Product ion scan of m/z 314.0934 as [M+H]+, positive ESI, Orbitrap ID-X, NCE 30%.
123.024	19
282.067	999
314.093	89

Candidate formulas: C16H12FN3O3 (-0.5 ppm), C12H11N9S (+1.0 ppm), C11H15F4N3OS (-3.4 ppm); 28 CHNOPSFCl formulas within 5 ppm
State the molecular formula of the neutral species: C16H12FN3O3
Structure, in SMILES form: COC(=O)Nc1nc2ccc(C(=O)c3ccc(F)cc3)cc2[nH]1
Name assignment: Flubendazole
